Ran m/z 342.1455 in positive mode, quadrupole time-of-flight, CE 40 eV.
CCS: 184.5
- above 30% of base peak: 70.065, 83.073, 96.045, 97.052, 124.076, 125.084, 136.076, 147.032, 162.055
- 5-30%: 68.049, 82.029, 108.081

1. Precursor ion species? [M+H]+
2. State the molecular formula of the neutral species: C18H19N3O4
3. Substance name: 3-methoxy-4-{2-[2-(3-methyl-1,2-oxazol-5-yl)pyrrolidin-1-yl]-2-oxoethoxy}benzonitrile
4. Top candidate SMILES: COc1cc(C#N)ccc1OCC(=O)N1CCCC1c1cc(C)no1
